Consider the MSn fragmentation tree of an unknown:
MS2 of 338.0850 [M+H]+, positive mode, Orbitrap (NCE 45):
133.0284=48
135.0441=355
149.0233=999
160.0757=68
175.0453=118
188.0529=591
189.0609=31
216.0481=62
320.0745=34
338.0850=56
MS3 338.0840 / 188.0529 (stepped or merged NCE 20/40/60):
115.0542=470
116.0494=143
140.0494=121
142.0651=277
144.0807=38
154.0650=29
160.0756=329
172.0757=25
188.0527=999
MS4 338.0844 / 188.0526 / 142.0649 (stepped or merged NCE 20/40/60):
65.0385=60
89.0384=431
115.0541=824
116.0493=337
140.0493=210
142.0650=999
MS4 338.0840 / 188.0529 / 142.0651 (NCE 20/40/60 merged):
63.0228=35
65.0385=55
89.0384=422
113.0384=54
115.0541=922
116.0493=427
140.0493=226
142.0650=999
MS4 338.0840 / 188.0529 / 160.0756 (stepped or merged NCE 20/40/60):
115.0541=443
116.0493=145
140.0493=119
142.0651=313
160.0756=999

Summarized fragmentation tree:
C19H16NO3S+, minus C8H6O3 gives C11H10NS+, minus CH2S gives C10H8N+
C19H16NO3S+, minus C8H6O3 gives C11H10NS+, minus CH2S gives C10H8N+
1. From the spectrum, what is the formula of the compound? C19H15NO3S
2. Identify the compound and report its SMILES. Cc1cc(SCC(=O)c2ccc3c(c2)OCO3)nc2ccccc12
